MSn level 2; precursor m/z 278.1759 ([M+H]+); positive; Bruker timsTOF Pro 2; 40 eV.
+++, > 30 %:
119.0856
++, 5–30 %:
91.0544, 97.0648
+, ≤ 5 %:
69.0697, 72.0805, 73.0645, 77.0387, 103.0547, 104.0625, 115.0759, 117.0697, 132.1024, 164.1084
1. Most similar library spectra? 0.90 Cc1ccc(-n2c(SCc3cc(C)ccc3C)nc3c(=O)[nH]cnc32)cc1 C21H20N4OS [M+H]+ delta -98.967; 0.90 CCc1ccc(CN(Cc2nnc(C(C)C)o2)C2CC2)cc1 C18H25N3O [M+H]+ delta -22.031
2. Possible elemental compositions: C9H23N7OS (+0.5 ppm), C16H23NO3 (+3.0 ppm), C14H25F2NS (+3.8 ppm), C10H24N5O2P (+6.7 ppm); 9 CHNOPSFCl formulas within 10 ppm
3. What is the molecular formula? C16H23NO3
4. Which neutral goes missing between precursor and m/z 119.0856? C7H13NO3
5. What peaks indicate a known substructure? 91.0544 = benzyl/tropylium
6. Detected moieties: carboxylic acid; amide; benzene ring
7. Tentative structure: CCC(C)(CC(=O)O)NC(=O)Cc1cc(C)ccc1C
